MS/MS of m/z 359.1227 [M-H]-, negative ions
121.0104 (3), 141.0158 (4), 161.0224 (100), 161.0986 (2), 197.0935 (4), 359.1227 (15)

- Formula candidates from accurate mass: C16H19F3N2O4 (+0.8 ppm), C19H21ClF4 (+8.8 ppm), C12H24O12 (+8.9 ppm), C11H26ClFN6S2 (-9.2 ppm); 95 CHNOPSFCl formulas within 10 ppm
- Formula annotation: C16H19F3N2O4
- Which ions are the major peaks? 197.0935 C9H13N2O3-; 161.0224 C7H4F3O-; 141.0158 C7H3F2O-
- What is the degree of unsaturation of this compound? 7
- Structure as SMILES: O=C(CN1CCCC1C(=O)O)NCCOc1ccc(C(F)(F)F)cc1
- Instrument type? Bruker timsTOF Pro 2
- Collision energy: stepped 20/40/60 eV
- Collision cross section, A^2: 182.8
